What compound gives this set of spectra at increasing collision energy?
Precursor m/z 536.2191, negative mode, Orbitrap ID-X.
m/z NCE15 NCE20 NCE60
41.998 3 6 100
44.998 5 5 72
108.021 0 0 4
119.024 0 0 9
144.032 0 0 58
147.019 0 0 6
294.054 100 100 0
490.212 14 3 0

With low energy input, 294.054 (C12H12N3O4S-) is the prominent product ion; with high energy input, 41.998 (CNO-) is.
1. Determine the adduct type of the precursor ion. [M+HCOO]-
2. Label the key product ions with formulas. 490.212 C23H32N5O5S-, 294.054 C12H12N3O4S-, 41.998 CNO-
3. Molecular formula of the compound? C23H33N5O5S
4. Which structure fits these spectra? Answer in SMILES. CC(CCNC(=O)c1nnc(-c2ccc(S(=O)(=O)N3CCOCC3)cc2)o1)N1CCCCCC1
5. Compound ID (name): N-[3-(AZEPAN-1-YL)BUTYL]-5-[4-(MORPHOLINE-4-SULFONYL)PHENYL]-1,3,4-OXADIAZOLE-2-CARBOXAMIDE
